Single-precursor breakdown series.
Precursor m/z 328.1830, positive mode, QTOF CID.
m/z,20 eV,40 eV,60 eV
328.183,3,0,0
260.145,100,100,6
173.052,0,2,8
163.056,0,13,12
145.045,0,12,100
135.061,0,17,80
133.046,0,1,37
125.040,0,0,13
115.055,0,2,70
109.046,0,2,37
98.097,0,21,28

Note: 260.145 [C16H19FNO+] is the top peak at low CE, replaced by 145.045 [C10H6F+] once the energy is high.
Q: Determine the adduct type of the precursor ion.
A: [M+H]+
Q: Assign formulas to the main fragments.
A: 260.145 C16H19FNO+, 163.056 C10H8FO+, 145.045 C10H6F+, 135.061 C9H8F+, 133.046 C9H6F+, 109.046 C7H6F+, 98.097 C6H12N+
Q: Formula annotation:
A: C19H22FN3O
Q: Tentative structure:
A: c1cc(F)ccc1C1CC1C(=O)N1CCCCC1Cn1cccn1
Q: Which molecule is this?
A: 1-[2-(4-fluorophenyl)cyclopropanecarbonyl]-2-[(1H-pyrazol-1-yl)methyl]piperidine
